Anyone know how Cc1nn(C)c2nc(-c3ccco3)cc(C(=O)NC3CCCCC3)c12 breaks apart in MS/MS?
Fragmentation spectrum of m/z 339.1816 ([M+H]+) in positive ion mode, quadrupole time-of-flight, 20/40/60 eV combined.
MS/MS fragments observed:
339.184; 1000 = C19H23N4O2+ / 257.104; 357 = C13H13N4O2+ / 229.109; 42 = C12H13N4O+ / 214.096; 95 = C12H12N3O+ / 212.082; 60 = C12H10N3O+ / 186.103; 70 = C11H12N3+ / 184.088; 46 = C11H10N3+
